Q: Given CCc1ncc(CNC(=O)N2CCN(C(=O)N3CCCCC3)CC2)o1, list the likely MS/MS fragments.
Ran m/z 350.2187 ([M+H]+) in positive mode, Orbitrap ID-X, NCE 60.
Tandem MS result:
major (> 30 %) | 69.0695, 112.0753
moderate (5–30 %) | 110.0597, 82.0648, 41.0385, 113.0706, 70.0648, 56.0493
